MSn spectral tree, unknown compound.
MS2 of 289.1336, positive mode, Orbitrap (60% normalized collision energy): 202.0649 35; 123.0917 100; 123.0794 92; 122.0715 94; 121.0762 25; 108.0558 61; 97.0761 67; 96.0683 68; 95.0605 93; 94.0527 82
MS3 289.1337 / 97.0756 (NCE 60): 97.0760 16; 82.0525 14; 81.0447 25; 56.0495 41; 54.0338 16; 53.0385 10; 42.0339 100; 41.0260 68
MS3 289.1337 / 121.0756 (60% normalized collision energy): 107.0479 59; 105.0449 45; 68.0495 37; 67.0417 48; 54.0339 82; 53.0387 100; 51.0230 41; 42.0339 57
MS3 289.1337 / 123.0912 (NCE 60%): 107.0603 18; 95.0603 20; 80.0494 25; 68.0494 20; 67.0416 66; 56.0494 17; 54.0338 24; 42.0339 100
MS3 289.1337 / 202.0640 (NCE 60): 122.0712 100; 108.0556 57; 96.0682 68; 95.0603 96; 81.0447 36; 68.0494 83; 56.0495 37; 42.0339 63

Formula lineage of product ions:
C11H21N4O3S+, minus C6H12N2O3S gives C5H9N2+
C11H21N4O3S+, minus C4H12N2O3S gives C7H9N2+
C11H21N4O3S+, minus C4H10N2O3S gives C7H11N2+
C11H21N4O3S+, minus C4H9NO gives C7H12N3O2S+
{"adduct": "[M+H]+", "formula": "C11H20N4O3S", "smiles": "Cc1nn(C)cc1C(C)NS(=O)(=O)N1CCOCC1"}
